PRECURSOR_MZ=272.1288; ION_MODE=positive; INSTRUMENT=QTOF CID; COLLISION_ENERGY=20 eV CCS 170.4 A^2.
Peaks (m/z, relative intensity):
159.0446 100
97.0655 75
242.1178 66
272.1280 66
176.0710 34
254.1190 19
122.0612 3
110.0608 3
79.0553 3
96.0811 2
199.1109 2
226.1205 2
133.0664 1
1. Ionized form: [M+H-H2O]+
2. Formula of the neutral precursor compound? C16H19NO4
3. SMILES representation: Cc1ccc2oc(C(=O)NCC3(O)CCOCC3)cc2c1
